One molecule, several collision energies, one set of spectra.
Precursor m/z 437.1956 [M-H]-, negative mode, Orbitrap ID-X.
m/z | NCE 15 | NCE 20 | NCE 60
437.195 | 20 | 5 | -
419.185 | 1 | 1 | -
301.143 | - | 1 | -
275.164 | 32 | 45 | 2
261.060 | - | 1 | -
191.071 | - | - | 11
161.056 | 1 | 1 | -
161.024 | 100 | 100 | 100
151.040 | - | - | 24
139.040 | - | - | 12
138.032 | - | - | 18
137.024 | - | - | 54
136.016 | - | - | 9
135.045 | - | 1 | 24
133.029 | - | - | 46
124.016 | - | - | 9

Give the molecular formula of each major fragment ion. 275.164 C17H23O3-, 191.071 C11H11O3-, 161.024 C9H5O3-, 151.040 C8H7O3-, 139.040 C7H7O3-, 138.032 C7H6O3-, 137.024 C7H5O3-, 135.045 C8H7O2-. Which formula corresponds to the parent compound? C26H30O6. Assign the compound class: Flavonoids / Flavans. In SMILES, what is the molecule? C(c1c(O)cc(OC)c2c1OC(c1ccc(O)cc1O)CC2=O)C(CC=C(C)C)C(=C)C. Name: Kurarinone. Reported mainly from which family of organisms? Fabaceae.
